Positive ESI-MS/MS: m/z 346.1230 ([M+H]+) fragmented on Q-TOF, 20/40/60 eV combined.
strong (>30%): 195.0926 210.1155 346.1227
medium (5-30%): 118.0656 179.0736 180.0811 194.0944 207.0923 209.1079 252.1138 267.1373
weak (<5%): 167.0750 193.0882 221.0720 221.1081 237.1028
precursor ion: C17H20N3O3S+
formula: C17H19N3O3S
rdbe: 10
name: N-[4-(2,3-dihydro-1H-indol-1-yl)phenyl]-2-methanesulfonamidoacetamide
smiles: CS(=O)(=O)NCC(=O)Nc1ccc(N2CCc3ccccc32)cc1
